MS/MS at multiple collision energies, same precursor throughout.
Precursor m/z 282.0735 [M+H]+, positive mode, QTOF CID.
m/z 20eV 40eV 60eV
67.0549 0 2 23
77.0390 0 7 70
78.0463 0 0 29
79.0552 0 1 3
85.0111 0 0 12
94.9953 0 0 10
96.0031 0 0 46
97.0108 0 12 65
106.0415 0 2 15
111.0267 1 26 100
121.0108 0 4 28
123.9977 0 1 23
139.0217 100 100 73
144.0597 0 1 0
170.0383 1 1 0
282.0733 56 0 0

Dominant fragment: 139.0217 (C7H7OS+) at low energy, 111.0267 (C6H7S+) at high energy.
FRAGMENTS: 139.0217 C7H7OS+; 123.9977 C4H2N3S+; 121.0108 C7H5S+; 111.0267 C6H7S+; 97.0108 C5H5S+; 96.0031 C5H4S+; 94.9953 C5H3S+; 85.0111 C4H5S+
FORMULA: C12H15N3OS2
SMILES: CCc1ccsc1C(=O)Nc1nnc(C(C)C)s1
